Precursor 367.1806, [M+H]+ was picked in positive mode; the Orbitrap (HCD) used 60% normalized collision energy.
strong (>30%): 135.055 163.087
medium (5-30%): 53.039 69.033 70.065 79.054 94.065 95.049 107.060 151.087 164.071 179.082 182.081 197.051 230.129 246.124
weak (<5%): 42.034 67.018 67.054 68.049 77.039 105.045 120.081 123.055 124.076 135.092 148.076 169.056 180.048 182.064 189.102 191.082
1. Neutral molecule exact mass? 366.1726
2. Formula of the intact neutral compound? C17H26N4O3S
3. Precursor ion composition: C17H27N4O3S+
4. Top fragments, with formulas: 230.129 C13H16N3O+, 197.051 C9H11NO2S+, 169.056 C8H11NOS+, 120.081 C8H10N+, 70.065 C4H8N+, 53.039 C4H5+
5. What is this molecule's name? 4-(3-CYCLOPROPYL-1,2,4-OXADIAZOL-5-YL)-1-ETHYL-2,5-DIMETHYL-N-(2-METHYLPROPYL)-1H-PYRROLE-3-SULFONAMIDE
6. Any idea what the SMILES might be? CCn1c(C)c(-c2nc(C3CC3)no2)c(S(=O)(=O)NCC(C)C)c1C
